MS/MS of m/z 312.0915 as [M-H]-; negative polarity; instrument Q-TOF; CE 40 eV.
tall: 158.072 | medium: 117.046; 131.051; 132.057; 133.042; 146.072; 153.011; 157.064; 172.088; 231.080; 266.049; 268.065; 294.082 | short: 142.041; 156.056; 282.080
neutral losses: H2O (water) to 294.082
formula: C17H16ClN3O
smiles: Clc1ccc(C2CN(c3nc4ccccc4[nH]3)CCO2)cc1
name: 2-[(2S)-2-(4-chlorophenyl)morpholin-4-yl]-1H-1,3-benzodiazole
